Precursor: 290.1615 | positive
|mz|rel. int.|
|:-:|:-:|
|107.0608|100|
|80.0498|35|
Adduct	[M+H]+
Neutral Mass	289.1539
Candidate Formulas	C14H19N5O2 (+1.2 ppm), C9H20ClN9 (+4.2 ppm), C13H24ClN3O2 (-5.1 ppm), C9H19F4N5O (+5.7 ppm), C13H23NO6 (+5.8 ppm); 12 CHNOPSFCl formulas within 10 ppm
Formula	C14H19N5O2
Smiles	Cc1noc(C2CN(Cc3cccnc3N)CC(C)O2)n1
Instrument	Bruker timsTOF Pro 2
Collision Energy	40 eV
Ccs	172.6
